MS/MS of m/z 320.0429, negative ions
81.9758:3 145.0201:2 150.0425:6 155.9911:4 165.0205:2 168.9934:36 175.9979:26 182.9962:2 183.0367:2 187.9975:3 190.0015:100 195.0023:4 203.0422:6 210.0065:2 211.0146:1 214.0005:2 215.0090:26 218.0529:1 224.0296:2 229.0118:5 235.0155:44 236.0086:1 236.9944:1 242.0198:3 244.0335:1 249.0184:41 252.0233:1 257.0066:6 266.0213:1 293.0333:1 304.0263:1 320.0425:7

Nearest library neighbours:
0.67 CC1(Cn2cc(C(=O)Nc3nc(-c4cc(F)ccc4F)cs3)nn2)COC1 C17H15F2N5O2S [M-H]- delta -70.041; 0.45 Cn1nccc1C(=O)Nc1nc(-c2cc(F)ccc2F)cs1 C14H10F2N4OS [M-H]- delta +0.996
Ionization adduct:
[M-H]-
Neutral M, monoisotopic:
321.0496
Formulas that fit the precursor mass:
C14H15Cl2F2NO (+0.9 ppm), C13H9F2N5OS (+1.8 ppm), C14H10F2N3O2P (+7.2 ppm), C15H12FNO4S (+9.6 ppm), C11H19Cl2F2NOS (-9.6 ppm); 75 CHNOPSFCl formulas within 10 ppm
What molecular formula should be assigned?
C13H9F2N5OS
Proposed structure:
c1(F)ccc(F)c(-c2csc(NC(=O)c3cnnn3C)n2)c1
Instrument:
Bruker timsTOF Pro 2
Collision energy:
40 eV
CCS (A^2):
169.4
